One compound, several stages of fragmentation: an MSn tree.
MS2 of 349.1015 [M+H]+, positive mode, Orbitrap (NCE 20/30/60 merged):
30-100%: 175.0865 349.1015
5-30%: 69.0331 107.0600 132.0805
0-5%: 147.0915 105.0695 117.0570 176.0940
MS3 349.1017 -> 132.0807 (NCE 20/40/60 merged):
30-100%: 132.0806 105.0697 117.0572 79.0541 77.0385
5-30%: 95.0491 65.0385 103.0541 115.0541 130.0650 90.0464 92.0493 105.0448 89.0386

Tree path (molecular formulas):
C17H18FN2O3S+ -(C8H8FNO3S)-> C9H10N+
{"formula": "C17H17FN2O3S", "smiles": "Cc1cc(S(=O)(=O)Nc2ccc(N3CCCC3=O)cc2)ccc1F"}
